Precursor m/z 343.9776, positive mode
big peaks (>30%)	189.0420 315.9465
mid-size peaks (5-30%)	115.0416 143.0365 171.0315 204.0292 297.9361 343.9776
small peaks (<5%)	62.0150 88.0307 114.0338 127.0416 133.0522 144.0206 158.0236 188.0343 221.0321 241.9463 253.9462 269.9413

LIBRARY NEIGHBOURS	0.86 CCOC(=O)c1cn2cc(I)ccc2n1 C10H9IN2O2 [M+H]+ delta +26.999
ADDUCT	[M+H]+
FORMULA	C12H10INO3
FRAGMENTS	315.9465 C10H7INO3+, 189.0420 C10H7NO3+, 143.0365 C9H5NO+
SMILES	CCOC(=O)c1c[nH]c2c(I)cccc2c1=O
INSTRUMENT	Orbitrap ID-X, MSn scans merged into one pseudo-MS2
COLLISION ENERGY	stepped or merged NCE 20/30/40/60
